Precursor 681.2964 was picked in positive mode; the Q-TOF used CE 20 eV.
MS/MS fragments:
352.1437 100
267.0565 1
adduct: [2M+Na]+
formula: C18H20FN3O2
rdbe: 10
groups: urea; benzene ring; pyridine; aryl fluoride
smiles: O=C(NCC1CCC1)Nc1cccn(Cc2ccc(F)cc2)c1=O
